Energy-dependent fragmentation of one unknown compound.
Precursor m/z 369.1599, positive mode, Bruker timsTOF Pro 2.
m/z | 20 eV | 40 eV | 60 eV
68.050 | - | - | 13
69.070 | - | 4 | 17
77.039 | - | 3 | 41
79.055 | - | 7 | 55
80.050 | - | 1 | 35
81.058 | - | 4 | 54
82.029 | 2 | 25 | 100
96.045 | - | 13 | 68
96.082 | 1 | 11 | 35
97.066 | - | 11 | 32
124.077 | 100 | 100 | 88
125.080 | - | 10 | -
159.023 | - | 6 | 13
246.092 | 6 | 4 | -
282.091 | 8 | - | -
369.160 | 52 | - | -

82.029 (C4H4NO+) becomes the base peak at high energy, while 124.077 (C7H10NO+) holds that role at low energy.
ADDUCT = [M+H]+
FRAGMENTS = 124.077 C7H10NO+; 96.082 C6H10N+; 96.045 C5H6NO+; 82.029 C4H4NO+; 81.058 C5H7N+; 80.050 C5H6N+; 68.050 C4H6N+
FORMULA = C16H24N4O4S
SMILES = Cc1nn(Cc2ncoc2C(C)C)c(C)c1S(=O)(=O)N1CCOCC1
